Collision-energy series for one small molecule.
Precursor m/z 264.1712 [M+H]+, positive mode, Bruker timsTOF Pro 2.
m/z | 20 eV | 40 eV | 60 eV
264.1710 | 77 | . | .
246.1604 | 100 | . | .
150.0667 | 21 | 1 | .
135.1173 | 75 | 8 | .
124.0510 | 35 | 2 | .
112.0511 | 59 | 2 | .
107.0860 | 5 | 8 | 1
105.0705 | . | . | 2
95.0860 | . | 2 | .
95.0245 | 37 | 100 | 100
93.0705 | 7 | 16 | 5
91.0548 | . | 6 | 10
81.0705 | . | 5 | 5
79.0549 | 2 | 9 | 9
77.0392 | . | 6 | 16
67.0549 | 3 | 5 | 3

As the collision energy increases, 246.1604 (C14H20N3O+) gives way to 95.0245 (C4H3N2O+) as the dominant ion.
1. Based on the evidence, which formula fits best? C14H21N3O2
2. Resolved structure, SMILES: O=C(NCC1CCC2(CCCCC2)O1)c1cc[nH]n1
3. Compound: N-({1-oxaspiro[4.5]decan-2-yl}methyl)-1H-pyrazole-3-carboxamide
